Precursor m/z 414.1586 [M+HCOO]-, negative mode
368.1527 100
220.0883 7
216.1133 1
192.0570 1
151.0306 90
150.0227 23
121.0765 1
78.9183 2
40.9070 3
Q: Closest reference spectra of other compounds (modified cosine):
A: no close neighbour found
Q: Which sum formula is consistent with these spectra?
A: C19H20FN5O2
Q: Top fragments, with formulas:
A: 368.1527 C19H19FN5O2-
Q: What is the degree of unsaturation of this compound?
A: 12
Q: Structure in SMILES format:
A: O=C(c1n[nH]c2c1CCCC2)N1CCC(Nc2nc3c(F)cccc3o2)C1
Q: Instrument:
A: Orbitrap ID-X
Q: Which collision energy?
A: merged NCE 15/20/60
